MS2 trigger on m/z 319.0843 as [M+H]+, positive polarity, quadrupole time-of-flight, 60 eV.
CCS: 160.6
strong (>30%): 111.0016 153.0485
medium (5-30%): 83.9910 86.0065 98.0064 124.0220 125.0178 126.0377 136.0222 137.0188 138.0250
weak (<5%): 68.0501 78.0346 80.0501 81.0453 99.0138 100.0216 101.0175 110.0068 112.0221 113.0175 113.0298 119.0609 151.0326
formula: C12H13F3N4OS
groups: aniline nitrogen, pyrrolidine, thiazole, trifluoromethyl
smiles: FC(F)(F)CCc1noc(C2CCCN2c2nccs2)n1
